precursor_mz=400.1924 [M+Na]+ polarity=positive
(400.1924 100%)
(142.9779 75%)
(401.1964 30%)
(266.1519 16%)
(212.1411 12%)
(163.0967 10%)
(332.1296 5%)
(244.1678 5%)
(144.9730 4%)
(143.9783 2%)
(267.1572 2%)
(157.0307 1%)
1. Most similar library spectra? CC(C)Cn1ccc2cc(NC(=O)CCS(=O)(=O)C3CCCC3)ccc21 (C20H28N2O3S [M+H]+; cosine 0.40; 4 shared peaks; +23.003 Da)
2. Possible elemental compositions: C18H32FNO4S (-1.1 ppm), C21H31NO3S (+1.9 ppm), C15H31ClF3N3O2 (-6.7 ppm); 42 CHNOPSFCl formulas within 10 ppm
3. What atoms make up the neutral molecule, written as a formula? C21H31NO3S
4. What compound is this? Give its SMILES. O=C(CCS(=O)(=O)C1CCCC1)N1CCC(CCc2ccccc2)CC1
5. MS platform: Bruker timsTOF Pro 2
6. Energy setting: 40 eV
7. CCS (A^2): 192.1
